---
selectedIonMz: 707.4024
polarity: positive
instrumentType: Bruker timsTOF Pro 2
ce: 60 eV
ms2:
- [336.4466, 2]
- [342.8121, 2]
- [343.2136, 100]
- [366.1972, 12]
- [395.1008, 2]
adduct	[2M+Na]+
neutral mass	342.2056
formula	C19H26N4O2
smiles	Cc1c(C(=O)N2CCOC(C(C)(C)C)CC2)cnn1-c1ccncc1
